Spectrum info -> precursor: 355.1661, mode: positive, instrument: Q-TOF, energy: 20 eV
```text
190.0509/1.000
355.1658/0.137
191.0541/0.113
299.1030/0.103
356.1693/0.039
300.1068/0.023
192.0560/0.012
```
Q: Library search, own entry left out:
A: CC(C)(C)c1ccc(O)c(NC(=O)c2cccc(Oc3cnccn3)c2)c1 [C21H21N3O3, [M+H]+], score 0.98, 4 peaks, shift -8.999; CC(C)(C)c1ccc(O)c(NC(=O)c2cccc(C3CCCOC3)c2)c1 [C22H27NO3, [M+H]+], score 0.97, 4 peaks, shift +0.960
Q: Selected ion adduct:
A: [M+H]+
Q: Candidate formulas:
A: C13H19F5N6 (-0.9 ppm), C20H22N2O4 (+2.4 ppm), C17H26N2O4S (-7.1 ppm); 63 CHNOPSFCl formulas within 10 ppm
Q: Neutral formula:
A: C20H22N2O4
Q: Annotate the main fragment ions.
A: 299.1030 C16H15N2O4+; 190.0509 C10H8NO3+
Q: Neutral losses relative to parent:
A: C4H8 (butene) to 299.1030
Q: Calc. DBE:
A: 11
Q: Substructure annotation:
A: amide, phenol, carbamate, benzene ring
Q: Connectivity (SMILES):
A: CC(C)(C)c1ccc(O)c(NC(=O)c2cccc(N3CCOC3=O)c2)c1
